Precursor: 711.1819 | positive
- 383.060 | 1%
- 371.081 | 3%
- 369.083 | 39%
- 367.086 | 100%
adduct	[2M+Na]+
formula	C15H21ClN2O3S
instrument	Bruker timsTOF Pro 2
collision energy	20 eV
ccs	254.4
